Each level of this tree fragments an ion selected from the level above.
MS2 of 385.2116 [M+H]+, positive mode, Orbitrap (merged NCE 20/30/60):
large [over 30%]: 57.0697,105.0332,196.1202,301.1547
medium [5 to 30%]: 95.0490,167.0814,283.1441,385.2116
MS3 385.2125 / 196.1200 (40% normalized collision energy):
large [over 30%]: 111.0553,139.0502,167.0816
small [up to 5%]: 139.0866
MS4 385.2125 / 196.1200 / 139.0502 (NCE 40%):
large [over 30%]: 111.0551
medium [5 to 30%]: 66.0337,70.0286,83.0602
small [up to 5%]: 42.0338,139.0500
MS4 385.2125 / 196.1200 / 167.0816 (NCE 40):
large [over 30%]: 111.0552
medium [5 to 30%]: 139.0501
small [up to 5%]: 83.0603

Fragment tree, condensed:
C22H29N2O4+, minus C12H13O2 gives C10H16N2O2+, minus C2H5 gives C8H11N2O2+
formula: C22H28N2O4
smiles: CCOc1cc(NC(=O)C(C)(C)C)c(OCC)cc1NC(=O)c1ccccc1
